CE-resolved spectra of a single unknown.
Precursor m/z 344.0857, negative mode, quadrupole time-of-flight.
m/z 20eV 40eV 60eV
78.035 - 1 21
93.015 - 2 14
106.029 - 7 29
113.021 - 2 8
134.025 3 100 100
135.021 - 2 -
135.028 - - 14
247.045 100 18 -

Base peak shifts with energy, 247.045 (C13H7F2NO2-) first, then 134.025 (C7H4NO2-) at the top of the ramp.
Which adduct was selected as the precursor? [M-H]-. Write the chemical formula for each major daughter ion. 247.045 C13H7F2NO2-, 134.025 C7H4NO2-, 106.029 C6H4NO-, 93.015 C6H2F-, 78.035 C5H4N-. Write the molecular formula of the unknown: C17H13F2N3O3. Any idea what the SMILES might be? Cc1noc(COc2ccc(NC(=O)c3cc(F)ccc3F)cc2)n1. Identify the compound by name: 2,5-difluoro-N-{4-[(3-methyl-1,2,4-oxadiazol-5-yl)methoxy]phenyl}benzamide.
